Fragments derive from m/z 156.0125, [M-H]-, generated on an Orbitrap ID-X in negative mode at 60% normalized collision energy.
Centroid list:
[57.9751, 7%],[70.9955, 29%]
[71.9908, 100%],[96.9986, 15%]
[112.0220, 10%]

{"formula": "C6H7NO2S", "smiles": "Cc1nsc(C)c1C(=O)O"}
